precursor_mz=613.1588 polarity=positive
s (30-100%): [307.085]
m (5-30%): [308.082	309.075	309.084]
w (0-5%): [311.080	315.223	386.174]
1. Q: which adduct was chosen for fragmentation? [2M+H]+
2. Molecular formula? C15H15ClN2O3
3. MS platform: Bruker timsTOF Pro 2
4. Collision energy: 20 eV
5. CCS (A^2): 256.5
